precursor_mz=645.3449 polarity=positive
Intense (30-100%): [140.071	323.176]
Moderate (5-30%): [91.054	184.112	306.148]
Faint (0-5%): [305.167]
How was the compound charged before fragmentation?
[2M+H]+
Empirical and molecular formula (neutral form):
C20H22N2O2
Top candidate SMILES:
CC1CC(C(=O)Nc2ccccc2Cc2ccccc2)CC(=O)N1
Which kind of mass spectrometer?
Bruker timsTOF Pro 2
Energy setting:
40 eV
Collision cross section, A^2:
248.9
